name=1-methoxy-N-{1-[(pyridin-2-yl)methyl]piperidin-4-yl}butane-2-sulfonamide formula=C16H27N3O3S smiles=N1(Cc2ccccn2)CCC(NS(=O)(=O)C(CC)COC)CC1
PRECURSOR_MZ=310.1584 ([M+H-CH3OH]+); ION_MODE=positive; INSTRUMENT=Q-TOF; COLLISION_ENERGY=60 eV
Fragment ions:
{(92.0500, 999) "C6H6N+"|(93.0574, 547) "C6H7N+"|(111.0919, 234) "C6H11N2+"|(80.0498, 166) "C5H6N+"|(117.0571, 134) "C8H7N+"|(68.0497, 123) "C4H6N+"|(121.0769, 114) "C7H9N2+"|(118.0648, 100) "C8H8N+"|(82.0659, 92) "C5H8N+"|(65.0394, 85) "C5H5+"|(130.0651, 81) "C9H8N+"|(131.0718, 69) "C9H9N+"|(144.0812, 66) "C10H10N+"|(83.0731, 65) "C5H9N+"|(143.0732, 55) "C10H9N+"|(78.0347, 54) "C5H4N+"}
CCS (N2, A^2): 174.7
